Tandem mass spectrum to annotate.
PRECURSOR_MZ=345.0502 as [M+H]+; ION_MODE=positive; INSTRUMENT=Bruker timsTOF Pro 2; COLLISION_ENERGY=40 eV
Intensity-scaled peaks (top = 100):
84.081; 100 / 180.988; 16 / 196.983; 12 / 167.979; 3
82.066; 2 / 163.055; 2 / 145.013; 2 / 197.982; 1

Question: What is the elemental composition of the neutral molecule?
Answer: C14H17ClN2O2S2
Question: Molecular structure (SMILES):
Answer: Cc1sc2ccc(Cl)cc2c1S(=O)(=O)NC1CCCNC1
Question: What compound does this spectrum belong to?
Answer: 5-chloro-2-methyl-N-(piperidin-3-yl)-1-benzothiophene-3-sulfonamide
